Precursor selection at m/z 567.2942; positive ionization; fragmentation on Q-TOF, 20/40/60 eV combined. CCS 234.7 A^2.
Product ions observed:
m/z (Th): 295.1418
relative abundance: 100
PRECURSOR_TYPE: [2M+Na]+
Determine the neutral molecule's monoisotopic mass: 272.1525
What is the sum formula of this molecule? C16H20N2O2
What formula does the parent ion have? C32H40N4NaO4+
